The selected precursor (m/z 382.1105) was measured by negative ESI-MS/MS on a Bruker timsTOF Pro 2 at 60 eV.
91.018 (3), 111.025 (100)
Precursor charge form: [M-H]-. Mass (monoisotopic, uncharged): 383.1169. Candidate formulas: C14H15F6N5O (-0.8 ppm), C21H18FNO5 (+2.3 ppm), C19H23F2NOS2 (-3.0 ppm), C15H20F3NO7 (-3.7 ppm); 130 CHNOPSFCl formulas within 10 ppm. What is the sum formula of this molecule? C21H18FNO5. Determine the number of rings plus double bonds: 13. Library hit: 3-({5-[(4-fluorophenoxy)methyl]furan-2-yl}formamido)-2-phenylpropanoic acid. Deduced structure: O=C(NCC(C(=O)O)c1ccccc1)c1ccc(COc2ccc(F)cc2)o1.
